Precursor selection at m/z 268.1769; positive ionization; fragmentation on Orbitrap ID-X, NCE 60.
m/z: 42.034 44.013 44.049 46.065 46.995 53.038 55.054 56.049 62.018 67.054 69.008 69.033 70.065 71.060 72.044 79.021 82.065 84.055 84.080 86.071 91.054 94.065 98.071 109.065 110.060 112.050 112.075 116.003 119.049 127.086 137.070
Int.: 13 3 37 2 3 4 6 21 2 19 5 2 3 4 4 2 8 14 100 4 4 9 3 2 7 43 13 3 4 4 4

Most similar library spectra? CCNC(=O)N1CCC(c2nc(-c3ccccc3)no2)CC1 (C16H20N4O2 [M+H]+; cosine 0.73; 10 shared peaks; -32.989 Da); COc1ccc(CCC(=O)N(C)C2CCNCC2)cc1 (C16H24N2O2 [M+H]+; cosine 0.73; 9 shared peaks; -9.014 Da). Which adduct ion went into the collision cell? [M+H]+. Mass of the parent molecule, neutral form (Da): 267.1695. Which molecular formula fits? C12H21N5O2. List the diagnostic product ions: 84.080 = tetrahydropyridinium (piperidine type). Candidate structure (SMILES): CCNC(=O)N1CCCC(c2nc(N(C)C)no2)C1.
